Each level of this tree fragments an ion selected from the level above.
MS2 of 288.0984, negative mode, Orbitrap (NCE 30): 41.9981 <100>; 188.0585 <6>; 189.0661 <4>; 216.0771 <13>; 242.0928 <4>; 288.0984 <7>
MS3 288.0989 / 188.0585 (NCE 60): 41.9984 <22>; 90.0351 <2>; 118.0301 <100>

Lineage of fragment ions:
C14H14N3O4-, minus C4H6NO2 gives C10H8N2O2-
{"adduct": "[M-H]-", "formula": "C14H15N3O4", "smiles": "c1ccc(-c2noc(N3CCCC3C(=O)O)n2)cc1OC"}
